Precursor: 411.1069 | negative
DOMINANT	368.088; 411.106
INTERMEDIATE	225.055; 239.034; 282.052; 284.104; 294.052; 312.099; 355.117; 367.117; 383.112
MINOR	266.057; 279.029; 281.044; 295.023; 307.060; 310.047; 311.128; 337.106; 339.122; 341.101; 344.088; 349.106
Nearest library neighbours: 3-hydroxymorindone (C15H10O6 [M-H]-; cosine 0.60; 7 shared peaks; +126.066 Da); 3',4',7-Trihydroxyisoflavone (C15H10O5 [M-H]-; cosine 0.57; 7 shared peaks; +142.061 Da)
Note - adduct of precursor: [M-H]-
Formula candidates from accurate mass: C23H21FO4S (-0.7 ppm), C9H24ClF2N8O2PS (+1.1 ppm), C12H21ClF4N4O5 (+1.3 ppm), C16H27ClFN2O3PS (-2.6 ppm), C22H20O8 (-4.0 ppm); 112 CHNOPSFCl formulas within 5 ppm
Which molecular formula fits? C22H20O8
Which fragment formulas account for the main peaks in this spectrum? 383.112 C21H19O7-; 368.088 C20H16O7-; 367.117 C21H19O6-; 355.117 C20H19O6-; 294.052 C17H10O5-
What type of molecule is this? Benzopyrans / 1-benzopyrans
Proposed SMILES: CC(C)(O)CCc1ccc(O)c2c(=O)c3c(O)c4c(cc3oc12)OC1OC=CC41O
Any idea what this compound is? Austocystin D
Organism(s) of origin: Aspergillus ustus
Which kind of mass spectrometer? Orbitrap ID-X
Collision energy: NCE 20/45/60 merged
